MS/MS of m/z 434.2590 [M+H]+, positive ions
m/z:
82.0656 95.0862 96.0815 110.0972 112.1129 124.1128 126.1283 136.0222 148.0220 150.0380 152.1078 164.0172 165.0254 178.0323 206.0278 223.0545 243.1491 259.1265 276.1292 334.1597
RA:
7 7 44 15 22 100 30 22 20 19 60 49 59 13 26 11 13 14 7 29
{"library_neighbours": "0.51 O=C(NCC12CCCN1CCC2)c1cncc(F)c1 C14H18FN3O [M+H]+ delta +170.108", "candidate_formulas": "C22H35N5O2S (+1.3 ppm), C20H40N3O3PS (-2.5 ppm), C20H37FN3O4P (+2.7 ppm), C22H38F2NO3P (-9.3 ppm); 70 CHNOPSFCl formulas within 10 ppm", "formula": "C22H35N5O2S", "fragments": "164.0172 C8H6NOS+; 152.1078 C9H14NO+; 124.1128 C8H14N+", "smiles": "CN1CCN(CC2(C)CCN(CC(=O)Nc3ccccc3SCC(N)=O)CC2)CC1", "instrument": "Bruker timsTOF Pro 2", "collision_energy": "60 eV", "ccs": "204.4"}
